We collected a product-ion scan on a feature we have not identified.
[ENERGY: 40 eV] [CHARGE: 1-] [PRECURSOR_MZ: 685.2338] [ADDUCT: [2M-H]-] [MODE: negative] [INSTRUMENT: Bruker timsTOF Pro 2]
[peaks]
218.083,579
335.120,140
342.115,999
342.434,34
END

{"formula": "C19H18FNO4", "rdbe": "11", "groups": "carboxylic acid; amide; benzene ring; aryl fluoride", "name": "2-[3-(6-fluoro-2,3,4,5-tetrahydro-1,4-benzoxazepin-4-yl)-3-oxopropyl]benzoic acid", "smiles": "O=C(O)c1ccccc1CCC(=O)N1CCOc2cccc(F)c2C1"}
